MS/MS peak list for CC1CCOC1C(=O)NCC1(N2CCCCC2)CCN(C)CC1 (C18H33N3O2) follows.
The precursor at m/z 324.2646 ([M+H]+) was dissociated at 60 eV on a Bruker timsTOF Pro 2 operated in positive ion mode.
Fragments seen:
Big peaks (>30%): 85.0648 110.0968
Mid-size peaks (5-30%): 67.0544 82.0650 84.0809 86.0968 94.0656 95.0729 96.0804 108.0812
Small peaks (<5%): 77.0387 79.0539 80.0487 81.0571 81.0696
